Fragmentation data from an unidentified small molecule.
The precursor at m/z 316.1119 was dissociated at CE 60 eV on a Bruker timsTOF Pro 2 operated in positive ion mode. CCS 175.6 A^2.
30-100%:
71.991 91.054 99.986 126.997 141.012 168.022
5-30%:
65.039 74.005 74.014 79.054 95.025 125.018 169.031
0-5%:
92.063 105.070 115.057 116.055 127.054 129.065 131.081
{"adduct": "[M+H]+", "neutral_mass": "315.1041", "precursor_ion": "C16H18N3O2S+", "fragments": "168.022 C6H6N3OS+; 105.070 C8H9+; 92.063 C7H8+; 91.054 C7H7+; 79.054 C6H7+", "diagnostic_ions": "91.054 = benzyl/tropylium", "formula": "C16H17N3O2S", "rdbe": "10", "groups": "alcohol; benzene ring; pyrimidine", "smiles": "Cc1nsc2ncn(CC(O)CCc3ccccc3)c(=O)c12"}
